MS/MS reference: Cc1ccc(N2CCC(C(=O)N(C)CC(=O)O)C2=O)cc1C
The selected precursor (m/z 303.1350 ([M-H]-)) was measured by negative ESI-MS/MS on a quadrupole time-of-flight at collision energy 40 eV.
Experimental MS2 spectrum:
88.0400 100 C3H6NO2-
120.0817 4 C8H10N-
156.0807 5 C11H10N-
158.0981 5 C11H12N-
186.0909 6 C12H12NO-
214.0880 3 C13H12NO2-
Ion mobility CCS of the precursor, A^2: 183.9
